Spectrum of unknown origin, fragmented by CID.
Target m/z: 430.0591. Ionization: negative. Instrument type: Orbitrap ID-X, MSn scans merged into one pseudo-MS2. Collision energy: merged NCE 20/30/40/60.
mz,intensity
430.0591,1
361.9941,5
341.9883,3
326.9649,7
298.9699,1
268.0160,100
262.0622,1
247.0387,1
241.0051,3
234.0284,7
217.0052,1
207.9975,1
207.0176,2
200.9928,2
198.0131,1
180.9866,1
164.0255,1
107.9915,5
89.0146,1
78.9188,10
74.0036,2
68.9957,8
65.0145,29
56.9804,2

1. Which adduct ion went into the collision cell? [M-H]-
2. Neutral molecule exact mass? 431.0664
3. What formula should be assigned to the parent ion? C19H11F3N5O2S-
4. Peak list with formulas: 268.0160 C11H5F3N3S-; 68.9957 CF3-
5. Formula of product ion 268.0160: C11H5F3N3S-
6. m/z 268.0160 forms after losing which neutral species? C8H6N2O2
7. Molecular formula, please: C19H12F3N5O2S
8. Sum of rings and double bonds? 15
9. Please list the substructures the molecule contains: amide; phenol; benzene ring; thiophene; pyrazole; pyrimidine; trifluoromethyl
10. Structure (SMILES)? O=C(NN=Cc1cccc(O)c1)c1cc2nc(-c3cccs3)cc(C(F)(F)F)n2n1
